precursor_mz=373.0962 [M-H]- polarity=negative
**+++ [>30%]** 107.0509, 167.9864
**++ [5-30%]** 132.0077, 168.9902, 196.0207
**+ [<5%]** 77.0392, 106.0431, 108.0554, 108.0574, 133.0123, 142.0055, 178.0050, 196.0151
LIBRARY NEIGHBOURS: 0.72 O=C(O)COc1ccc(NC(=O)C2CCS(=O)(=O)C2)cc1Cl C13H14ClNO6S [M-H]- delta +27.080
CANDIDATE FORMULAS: C19H19ClN2O4 (+0.4 ppm), C16H20ClFN2O5 (-2.7 ppm), C10H18ClF3N8S (+5.1 ppm), C18H14N8S (-7.3 ppm); 143 CHNOPSFCl formulas within 10 ppm
FORMULA: C19H19ClN2O4
GROUPS: amide, benzene ring, aryl chloride
NAME: 3-(6-chloro-2-oxo-2,3-dihydro-1,3-benzoxazol-3-yl)-N-[2-(4-methylphenoxy)ethyl]propanamide
SMILES: Cc1ccc(OCCNC(=O)CCn2c(=O)oc3cc(Cl)ccc32)cc1
INSTRUMENT: Bruker timsTOF Pro 2
COLLISION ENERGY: 40 eV
CCS: 191.1
